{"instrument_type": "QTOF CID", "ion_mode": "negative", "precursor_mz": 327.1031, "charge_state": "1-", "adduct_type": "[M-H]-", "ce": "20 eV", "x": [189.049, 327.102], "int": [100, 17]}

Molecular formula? C15H16N6OS. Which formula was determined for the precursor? C15H15N6OS-. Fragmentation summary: 189.049 C10H9N2S-. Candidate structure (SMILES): Cc1ccccc1-c1cnc(NC(=O)NCc2ncnn2C)s1.
